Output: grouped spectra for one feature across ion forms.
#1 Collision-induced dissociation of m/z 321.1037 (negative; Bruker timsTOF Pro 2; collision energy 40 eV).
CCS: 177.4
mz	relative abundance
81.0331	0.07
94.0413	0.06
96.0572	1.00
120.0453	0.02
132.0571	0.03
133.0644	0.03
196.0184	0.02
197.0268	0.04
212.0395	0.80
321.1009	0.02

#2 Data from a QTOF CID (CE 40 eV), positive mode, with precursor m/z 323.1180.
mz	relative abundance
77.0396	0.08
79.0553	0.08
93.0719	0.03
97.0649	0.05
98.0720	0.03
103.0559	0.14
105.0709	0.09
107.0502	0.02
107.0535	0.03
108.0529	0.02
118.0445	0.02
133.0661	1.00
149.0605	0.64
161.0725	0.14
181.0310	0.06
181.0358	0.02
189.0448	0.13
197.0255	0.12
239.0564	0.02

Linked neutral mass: 322.1110 from 321.1037 as [M-H]-; 322.1107 from 323.1180 as [M+H]+
Q: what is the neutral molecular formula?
C14H18N4O3S
Fragment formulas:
from the [M+H]+ precursor, 197.0255 C9H9O3S+, 133.0661 C9H9O+, 105.0709 C8H9+, 103.0559 C8H7+, 77.0396 C6H5+
What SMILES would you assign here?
CC1Cc2cc(S(=O)(=O)NCCc3ncnn3C)ccc2O1
Record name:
2-methyl-N-[2-(1-methyl-1H-1,2,4-triazol-5-yl)ethyl]-2,3-dihydro-1-benzofuran-5-sulfonamide
